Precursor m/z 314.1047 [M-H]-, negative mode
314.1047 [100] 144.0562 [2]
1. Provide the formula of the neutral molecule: C18H13N5O
2. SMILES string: O=C(Nc1cccc2ncccc12)c1ccc(-n2cccn2)nc1
3. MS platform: Orbitrap ID-X
4. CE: NCE 20
